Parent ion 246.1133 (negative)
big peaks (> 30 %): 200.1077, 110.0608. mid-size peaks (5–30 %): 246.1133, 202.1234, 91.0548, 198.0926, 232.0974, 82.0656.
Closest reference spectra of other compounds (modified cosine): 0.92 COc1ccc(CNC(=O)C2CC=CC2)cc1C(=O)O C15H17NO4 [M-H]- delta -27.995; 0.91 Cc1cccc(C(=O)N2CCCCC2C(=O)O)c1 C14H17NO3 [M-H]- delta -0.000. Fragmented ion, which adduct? [M-H]-. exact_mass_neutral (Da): 247.1208. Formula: C14H17NO3. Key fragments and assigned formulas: 202.1234 C13H16NO-; 200.1077 C13H14NO-; 110.0608 C6H8NO-. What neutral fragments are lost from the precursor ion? CO2 (carbon dioxide) to 202.1234, CH2O2 (formic acid (or H2O + CO)) to 200.1077. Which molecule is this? 1-(4-METHYLBENZOYL)PIPERIDINE-2-CARBOXYLIC ACID. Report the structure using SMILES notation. Cc1ccc(C(=O)N2CCCCC2C(=O)O)cc1. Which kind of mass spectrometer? Orbitrap ID-X. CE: NCE 30%.
